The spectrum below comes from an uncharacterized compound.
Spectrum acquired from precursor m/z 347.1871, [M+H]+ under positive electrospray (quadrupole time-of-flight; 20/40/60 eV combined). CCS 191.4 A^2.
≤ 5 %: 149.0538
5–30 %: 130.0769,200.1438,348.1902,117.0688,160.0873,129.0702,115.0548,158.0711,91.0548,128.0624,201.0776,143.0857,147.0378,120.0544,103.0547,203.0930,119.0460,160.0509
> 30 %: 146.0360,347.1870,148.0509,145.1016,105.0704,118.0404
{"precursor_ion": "C21H23N4O+", "fragments": "200.1438 C14H18N+; 148.0509 C7H6N3O+; 146.0360 C7H4N3O+; 145.1016 C11H13+; 130.0769 C10H10+; 118.0404 C6H4N3+; 117.0688 C9H9+; 105.0704 C8H9+", "formula": "C21H22N4O", "rdbe": "13", "smiles": "Cc1ccccc1C1CC(N(C(=O)c2cnc3[nH]ncc3c2)C2CC2)C1"}
